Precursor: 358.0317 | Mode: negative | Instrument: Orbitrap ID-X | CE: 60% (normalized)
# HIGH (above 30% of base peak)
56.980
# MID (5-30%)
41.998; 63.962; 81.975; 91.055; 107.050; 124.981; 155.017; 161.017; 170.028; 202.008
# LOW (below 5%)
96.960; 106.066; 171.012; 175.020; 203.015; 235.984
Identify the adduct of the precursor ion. [M-H]-
Uncharged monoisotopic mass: 359.0398
Report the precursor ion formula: C16H12N3O3S2-
Peak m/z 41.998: CNO-
Precursor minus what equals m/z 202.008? C7H8O2S
MolecularFormula: C16H13N3O3S2
Enter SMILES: Cc1ccc(S(=O)(=O)NC(=O)c2csc(-c3ccccn3)n2)cc1
